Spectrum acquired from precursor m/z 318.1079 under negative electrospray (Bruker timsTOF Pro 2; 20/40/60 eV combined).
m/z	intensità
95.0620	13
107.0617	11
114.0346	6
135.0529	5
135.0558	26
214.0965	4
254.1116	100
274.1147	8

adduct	[M-H]-
candidate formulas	C13H16F3N3O3 (+2.5 ppm), C13H19F2N3O2S (-4.5 ppm), C15H17N3O5 (-5.2 ppm), C16H21N3S2 (-7.9 ppm), C19H14FN3O (+9.7 ppm); 47 CHNOPSFCl formulas within 10 ppm
formula	C13H16F3N3O3
smiles	Cc1cc(C)n(CC(=O)N2CCC(C(=O)O)(C(F)(F)F)C2)n1
